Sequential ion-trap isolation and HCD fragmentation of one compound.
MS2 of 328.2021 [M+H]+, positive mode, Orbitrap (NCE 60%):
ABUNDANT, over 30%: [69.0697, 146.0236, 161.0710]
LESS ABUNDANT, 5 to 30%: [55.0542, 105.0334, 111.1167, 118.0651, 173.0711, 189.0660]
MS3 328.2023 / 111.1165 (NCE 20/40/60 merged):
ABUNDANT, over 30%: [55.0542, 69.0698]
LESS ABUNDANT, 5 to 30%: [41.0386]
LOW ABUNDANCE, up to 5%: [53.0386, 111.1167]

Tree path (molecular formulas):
C19H26N3O2+, minus C11H11N3O2 gives C8H15+
FORMULA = C19H25N3O2
SMILES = CC1(C)CCC(C(=O)NCCc2nnc(-c3ccccc3)o2)CC1
